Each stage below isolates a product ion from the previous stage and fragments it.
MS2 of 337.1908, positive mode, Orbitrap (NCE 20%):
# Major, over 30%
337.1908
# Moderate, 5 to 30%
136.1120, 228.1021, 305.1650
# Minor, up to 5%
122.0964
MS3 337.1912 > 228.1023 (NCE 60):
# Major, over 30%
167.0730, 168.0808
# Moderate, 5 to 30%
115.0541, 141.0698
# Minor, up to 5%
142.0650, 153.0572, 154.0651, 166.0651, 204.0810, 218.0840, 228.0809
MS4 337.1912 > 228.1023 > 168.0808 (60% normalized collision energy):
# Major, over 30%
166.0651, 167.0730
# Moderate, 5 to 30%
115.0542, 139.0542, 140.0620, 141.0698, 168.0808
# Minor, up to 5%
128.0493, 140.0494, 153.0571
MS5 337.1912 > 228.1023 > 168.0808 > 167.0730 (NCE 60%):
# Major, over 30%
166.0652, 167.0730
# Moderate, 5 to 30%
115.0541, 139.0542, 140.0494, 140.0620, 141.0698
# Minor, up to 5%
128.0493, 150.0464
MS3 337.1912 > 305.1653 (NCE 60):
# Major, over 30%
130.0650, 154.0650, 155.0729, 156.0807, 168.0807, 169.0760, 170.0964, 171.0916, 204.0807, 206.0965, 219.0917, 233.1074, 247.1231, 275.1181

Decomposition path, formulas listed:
C21H25N2O2+ -(C7H11N)-> C14H14NO2+ -(C2H4O2)-> C12H10N+ -(H)-> C12H9N+
C21H25N2O2+ -(CH4O)-> C20H21N2O+
Question: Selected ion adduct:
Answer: [M+H]+
Question: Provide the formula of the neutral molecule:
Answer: C21H24N2O2
Question: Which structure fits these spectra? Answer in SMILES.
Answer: CCC12C=CCN3CCC4(C(=C(C(=O)OC)C1)Nc1ccccc14)C32
Question: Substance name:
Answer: Tabersonine
